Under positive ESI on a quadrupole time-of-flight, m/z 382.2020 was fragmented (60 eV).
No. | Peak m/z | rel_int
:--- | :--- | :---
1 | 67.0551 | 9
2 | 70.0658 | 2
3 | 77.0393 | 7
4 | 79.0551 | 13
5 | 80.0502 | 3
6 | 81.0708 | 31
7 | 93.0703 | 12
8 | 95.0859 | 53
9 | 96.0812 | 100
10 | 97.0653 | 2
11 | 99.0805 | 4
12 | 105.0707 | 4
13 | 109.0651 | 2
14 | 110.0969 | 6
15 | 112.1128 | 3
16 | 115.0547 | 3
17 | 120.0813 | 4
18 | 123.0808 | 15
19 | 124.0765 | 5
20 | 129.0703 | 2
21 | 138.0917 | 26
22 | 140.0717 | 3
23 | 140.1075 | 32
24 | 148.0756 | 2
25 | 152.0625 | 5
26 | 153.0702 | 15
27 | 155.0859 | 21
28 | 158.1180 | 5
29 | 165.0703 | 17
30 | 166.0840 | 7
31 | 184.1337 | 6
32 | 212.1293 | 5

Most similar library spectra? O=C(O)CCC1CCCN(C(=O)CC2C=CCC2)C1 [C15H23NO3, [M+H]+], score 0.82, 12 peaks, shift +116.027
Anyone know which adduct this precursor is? [M+H]+
Neutral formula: C23H27NO4
Fragment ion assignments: 140.1075 C8H14NO+, 96.0812 C6H10N+, 95.0859 C7H11+
From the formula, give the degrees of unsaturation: 11
What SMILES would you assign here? O=C(O)CCC1CCCN(C(=O)CCOc2ccccc2-c2ccccc2)C1
